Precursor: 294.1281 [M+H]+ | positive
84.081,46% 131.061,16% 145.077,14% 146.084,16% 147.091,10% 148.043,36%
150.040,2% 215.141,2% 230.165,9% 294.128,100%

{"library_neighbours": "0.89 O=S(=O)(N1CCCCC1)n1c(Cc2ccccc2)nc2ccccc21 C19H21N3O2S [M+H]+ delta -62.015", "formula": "C14H19N3O2S", "smiles": "Cc1cc2ncn(S(=O)(=O)N3CCCCC3)c2cc1C", "name": "5,6-dimethyl-1-(piperidine-1-sulfonyl)-1H-1,3-benzodiazole", "instrument": "Bruker timsTOF Pro 2", "collision_energy": "stepped 20/40/60 eV", "ccs": "165.3"}
